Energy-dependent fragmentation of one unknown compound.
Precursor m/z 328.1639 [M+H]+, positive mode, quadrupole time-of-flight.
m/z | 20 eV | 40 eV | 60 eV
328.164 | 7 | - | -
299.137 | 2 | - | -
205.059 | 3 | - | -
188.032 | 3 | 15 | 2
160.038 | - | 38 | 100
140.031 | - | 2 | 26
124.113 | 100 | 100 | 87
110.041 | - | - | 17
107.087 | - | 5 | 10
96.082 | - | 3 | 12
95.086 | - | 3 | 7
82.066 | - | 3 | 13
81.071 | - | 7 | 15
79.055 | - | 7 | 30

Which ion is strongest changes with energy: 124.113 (C8H14N+) at the low end, 160.038 (C7H5F3N+) at the high end.
Formula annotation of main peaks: 188.032 C8H5F3NO+; 160.038 C7H5F3N+; 124.113 C8H14N+; 96.082 C6H10N+; 82.066 C5H8N+; 81.071 C6H9+
What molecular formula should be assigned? C16H20F3N3O
Structural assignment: NC1CC12CCC(NC(=O)Cc1cccc(C(F)(F)F)n1)CC2
